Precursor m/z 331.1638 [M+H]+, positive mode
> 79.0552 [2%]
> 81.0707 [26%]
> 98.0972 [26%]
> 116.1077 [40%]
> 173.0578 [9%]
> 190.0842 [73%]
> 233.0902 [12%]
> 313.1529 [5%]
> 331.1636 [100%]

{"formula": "C16H21F3N2O2", "fragments": "190.0842 C9H11F3N+, 116.1077 C6H14NO+, 81.0707 C6H9+", "groups": "alcohol, urea, benzene ring, trifluoromethyl", "smiles": "CC1(C)C(O)CC1NC(=O)NC(Cc1ccccc1)C(F)(F)F", "instrument": "Bruker timsTOF Pro 2", "collision_energy": "20 eV", "ccs": "170.7"}
